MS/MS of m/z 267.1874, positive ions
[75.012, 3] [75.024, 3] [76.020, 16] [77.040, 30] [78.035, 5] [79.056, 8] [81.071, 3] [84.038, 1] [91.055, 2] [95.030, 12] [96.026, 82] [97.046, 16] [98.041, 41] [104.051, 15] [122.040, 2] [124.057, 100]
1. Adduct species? [M+H]+
2. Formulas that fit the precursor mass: C17H27Cl (0.0 ppm), C15H23FN2O (+2.6 ppm), C8H20F2N8 (+8.4 ppm); 9 CHNOPSFCl formulas within 10 ppm
3. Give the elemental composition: C15H23FN2O
4. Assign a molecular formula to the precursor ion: C15H24FN2O+
5. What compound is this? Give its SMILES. CC(NCC1(C(O)C(C)C)CC1)c1cncc(F)c1
6. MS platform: Bruker timsTOF Pro 2
7. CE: 60 eV
8. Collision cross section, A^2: 164.3
